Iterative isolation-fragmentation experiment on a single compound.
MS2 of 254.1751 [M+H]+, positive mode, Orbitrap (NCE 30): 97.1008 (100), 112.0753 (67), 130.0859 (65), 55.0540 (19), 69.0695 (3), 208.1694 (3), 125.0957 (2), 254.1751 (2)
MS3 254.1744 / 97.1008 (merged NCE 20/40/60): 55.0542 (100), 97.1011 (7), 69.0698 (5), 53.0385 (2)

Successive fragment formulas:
C14H24NO3+, minus C7H11NO3 gives C7H13+
{"formula": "C14H23NO3", "smiles": "C1CCCC(C(=O)NC2CCC(C(=O)O)C2)CC1"}
